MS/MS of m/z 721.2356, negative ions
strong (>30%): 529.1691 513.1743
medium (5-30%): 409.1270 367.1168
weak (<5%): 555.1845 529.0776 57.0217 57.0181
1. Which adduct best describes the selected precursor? [M+HCOO]-
2. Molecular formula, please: C33H40O15
3. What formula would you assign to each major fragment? 529.1691 C27H29O11-, 513.1743 C27H29O10-
4. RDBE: 14
5. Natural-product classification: Shikimates and Phenylpropanoids / Flavonoids / Flavonols
6. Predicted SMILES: COc1ccc(-c2oc3c(CC=C(C)C)c(OC4OC(CO)C(O)C(O)C4O)cc(O)c3c(=O)c2OC2OC(C)C(O)C(O)C2O)cc1
7. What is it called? Icariin
8. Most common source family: Berberidaceae
9. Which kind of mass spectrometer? Orbitrap ID-X
10. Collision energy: 15% (normalized)
